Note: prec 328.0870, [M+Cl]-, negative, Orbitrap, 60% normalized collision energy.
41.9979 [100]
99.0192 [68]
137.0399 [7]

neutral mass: 293.1176
candidate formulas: C14H16FN3O3 (+0.1 ppm), C10H15N9S (+1.7 ppm), C9H17ClFN7O (+3.0 ppm); 16 CHNOPSFCl formulas within 5 ppm
formula: C14H16FN3O3
diagnostic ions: 41.9979 = cyanate
smiles: Cc1nocc1NC(=O)NCC(C)(O)c1ccc(F)cc1
